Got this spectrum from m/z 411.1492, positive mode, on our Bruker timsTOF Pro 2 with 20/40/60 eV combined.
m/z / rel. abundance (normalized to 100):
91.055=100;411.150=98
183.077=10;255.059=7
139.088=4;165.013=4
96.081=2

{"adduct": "[M+H]+", "formula": "C21H22N4O3S", "rdbe": "13", "smiles": "C12CCN(C(=O)c3cc4c(C)nn(Cc5ccccc5)c4s3)CC1NC(=O)OC2"}
